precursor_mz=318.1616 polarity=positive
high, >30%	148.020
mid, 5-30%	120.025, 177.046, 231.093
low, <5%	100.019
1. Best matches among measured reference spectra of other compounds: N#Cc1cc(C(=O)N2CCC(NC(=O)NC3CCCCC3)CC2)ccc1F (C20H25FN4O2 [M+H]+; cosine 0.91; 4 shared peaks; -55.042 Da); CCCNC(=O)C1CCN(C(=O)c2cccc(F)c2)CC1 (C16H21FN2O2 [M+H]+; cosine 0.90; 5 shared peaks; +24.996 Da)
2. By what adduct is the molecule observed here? [M+H]+
3. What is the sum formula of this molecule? C17H20FN3O2
4. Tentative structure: CC(C)C(=O)NC1CCN(C(=O)c2ccc(F)c(C#N)c2)CC1
5. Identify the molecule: N-[1-(3-cyano-4-fluorobenzoyl)piperidin-4-yl]-2-methylpropanamide
6. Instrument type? Bruker timsTOF Pro 2
7. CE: 40 eV
8. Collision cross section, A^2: 176.4
